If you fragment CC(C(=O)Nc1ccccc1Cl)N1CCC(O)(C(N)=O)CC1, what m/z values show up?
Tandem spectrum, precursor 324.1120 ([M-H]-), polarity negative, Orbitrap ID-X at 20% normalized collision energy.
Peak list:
mz,intensity,formula
126.011,15,C6H5ClN-
197.049,5,C9H10ClN2O-
197.093,43,C9H13N2O3-
214.018,11,
324.112,100,C15H19ClN3O3-
